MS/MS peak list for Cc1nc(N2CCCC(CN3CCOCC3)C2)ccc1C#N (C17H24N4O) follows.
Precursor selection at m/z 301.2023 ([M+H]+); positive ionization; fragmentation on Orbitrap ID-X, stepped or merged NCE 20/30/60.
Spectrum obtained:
56.049 3 C3H6N+
70.065 4 C4H8N+
79.054 2 C6H7+
81.070 3 C6H9+
100.075 29 C5H10NO+
119.060 3 C7H7N2+
133.076 4 C8H9N2+
135.055 5
146.071 10 C8H8N3+
160.087 88 C9H10N3+
172.087 2 C10H10N3+
186.103 4 C11H12N3+
214.134 95 C13H16N3+
301.202 100 C17H25N4O+
